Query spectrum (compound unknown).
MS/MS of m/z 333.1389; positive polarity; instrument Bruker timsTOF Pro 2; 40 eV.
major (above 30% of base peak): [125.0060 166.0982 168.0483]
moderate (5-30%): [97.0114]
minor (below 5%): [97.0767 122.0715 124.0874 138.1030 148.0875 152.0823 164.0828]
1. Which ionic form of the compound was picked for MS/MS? [M+H]+
2. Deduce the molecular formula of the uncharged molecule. C16H20N4O2S
3. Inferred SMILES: O1CCN(C(=O)c2cscc2C)CC1c1ccnc(N(C)C)n1
